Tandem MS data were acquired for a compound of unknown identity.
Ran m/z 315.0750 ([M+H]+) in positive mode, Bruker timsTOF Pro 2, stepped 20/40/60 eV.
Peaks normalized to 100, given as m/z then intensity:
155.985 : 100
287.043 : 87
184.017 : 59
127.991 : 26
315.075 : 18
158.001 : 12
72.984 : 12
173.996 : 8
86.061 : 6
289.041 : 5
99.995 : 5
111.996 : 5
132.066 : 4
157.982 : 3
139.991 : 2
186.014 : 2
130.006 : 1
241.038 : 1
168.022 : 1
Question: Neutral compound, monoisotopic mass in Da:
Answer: 314.0669
Question: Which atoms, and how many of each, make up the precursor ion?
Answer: C13H16ClN2O5+
Question: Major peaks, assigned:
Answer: 287.043 C11H12ClN2O5+; 184.017 C8H7ClNO2+; 158.001 C6H5ClNO2+; 155.985 C6H3ClNO2+; 127.991 C5H3ClNO+
Question: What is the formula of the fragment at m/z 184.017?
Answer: C8H7ClNO2+
Question: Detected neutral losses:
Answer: C2H4 (ethylene) to 287.043
Question: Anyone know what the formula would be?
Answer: C13H15ClN2O5
Question: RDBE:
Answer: 7
Question: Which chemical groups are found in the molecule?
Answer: carboxylic acid, amide, pyridine, morpholine, aryl chloride
Question: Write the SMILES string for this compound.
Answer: O(CC)c1ncc(C(=O)N2CCOCC2C(=O)O)cc1Cl
